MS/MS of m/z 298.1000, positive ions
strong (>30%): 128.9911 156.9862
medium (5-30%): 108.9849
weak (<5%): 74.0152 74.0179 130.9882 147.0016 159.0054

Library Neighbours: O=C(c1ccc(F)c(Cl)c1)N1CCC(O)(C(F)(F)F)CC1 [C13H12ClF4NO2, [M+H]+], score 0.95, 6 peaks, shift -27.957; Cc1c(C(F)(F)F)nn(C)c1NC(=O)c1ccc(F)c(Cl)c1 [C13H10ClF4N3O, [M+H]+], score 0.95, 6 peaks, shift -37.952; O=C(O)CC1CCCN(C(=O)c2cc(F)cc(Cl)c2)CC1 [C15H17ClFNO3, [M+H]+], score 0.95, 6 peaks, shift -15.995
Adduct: [M+H]+
Formula: C15H17ClFNO2
Fragments: 156.9862 C7H3ClFO+; 128.9911 C6H3ClF+; 74.0152 C6H2+
Smiles: C1CC(C2(O)CC2)CCN1C(=O)c1cc(Cl)ccc1F
Name: 1-[1-(5-chloro-2-fluorobenzoyl)piperidin-4-yl]cyclopropan-1-ol
Instrument: Bruker timsTOF Pro 2
Collision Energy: 60 eV
Ccs: 166.8
